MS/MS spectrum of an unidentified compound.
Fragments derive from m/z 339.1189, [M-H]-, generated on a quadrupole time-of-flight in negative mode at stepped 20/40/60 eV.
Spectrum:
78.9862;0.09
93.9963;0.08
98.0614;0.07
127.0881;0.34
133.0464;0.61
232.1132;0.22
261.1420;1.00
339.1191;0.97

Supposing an [M-H]- ion, M works out to 339.1189 + 1.0073 = 340.1262 Da.
71 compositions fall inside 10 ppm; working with C16H21FN2O3S (+1.4 ppm; RDBE 7).
My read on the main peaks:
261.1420 C15H18FN2O-, loss of CH2O2S
232.1132 C14H15FNO-, loss of C2H5NO2S
133.0464 C9H6F-, loss of C7H14N2O3S
127.0881 C6H11N2O-, loss of C10H9FO2S
98.0614 C5H8NO-, loss of C11H12FNO2S
93.9963 CH4NO2S-, loss of C15H16FNO
78.9862 CH3O2S-, loss of C15H17FN2O
The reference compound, CS(=O)(=O)N1CCCC(C(=O)NC2CCc3cc(F)ccc32)C1, has the formula C16H21FN2O3S.
